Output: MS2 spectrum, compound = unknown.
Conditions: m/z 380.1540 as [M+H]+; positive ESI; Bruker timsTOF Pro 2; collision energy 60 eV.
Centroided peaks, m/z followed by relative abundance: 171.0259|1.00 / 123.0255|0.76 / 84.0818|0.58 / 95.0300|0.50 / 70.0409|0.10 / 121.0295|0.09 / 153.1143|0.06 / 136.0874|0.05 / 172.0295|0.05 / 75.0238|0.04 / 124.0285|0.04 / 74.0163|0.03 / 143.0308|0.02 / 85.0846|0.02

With [M+H]+ as the ion type, we get M = 380.1540 - 1.0073 = 379.1467.
Mass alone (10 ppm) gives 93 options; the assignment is C17H19F2N5O3, error +3.0 ppm, RDBE 10.
MS2 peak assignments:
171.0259 C8H5F2O2+, loss of C9H15N5O
136.0874 C7H10N3+, loss of C10H10F2N2O3
84.0818 C5H10N+, loss of C12H10F2N4O3; tetrahydropyridinium (piperidine type)
70.0409 C2H4N3+, loss of C15H16F2N2O3
Record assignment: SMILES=O=C(NCC(=O)N1CCCCC1c1nc[nH]n1)c1ccccc1OC(F)F; formula=C17H19F2N5O3
